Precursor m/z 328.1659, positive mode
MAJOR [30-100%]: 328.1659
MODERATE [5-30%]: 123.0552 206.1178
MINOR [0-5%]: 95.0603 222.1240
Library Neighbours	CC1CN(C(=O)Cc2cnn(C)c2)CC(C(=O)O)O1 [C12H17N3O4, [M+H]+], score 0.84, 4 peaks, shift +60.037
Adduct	[M+H]+
Formula	C18H21N3O3
Rdbe	10
Smiles	COc1cc2c(cc1OC)CCN(C(=O)c1ccnnc1C)CC2
Instrument	Orbitrap ID-X
Collision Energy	NCE 20%
